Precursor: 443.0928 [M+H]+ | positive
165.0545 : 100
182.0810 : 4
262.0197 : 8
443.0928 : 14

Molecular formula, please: C21H19ClN4O3S. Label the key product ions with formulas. 262.0197 C12H9ClN3S+, 182.0810 C9H12NO3+, 165.0545 C9H9O3+. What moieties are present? amide; methoxy; benzene ring; thiazole; aryl chloride. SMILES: COc1cccc(C(=O)NCCc2csc3nc(-c4ccc(Cl)cc4)nn23)c1OC. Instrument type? Orbitrap ID-X. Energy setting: 20% (normalized).
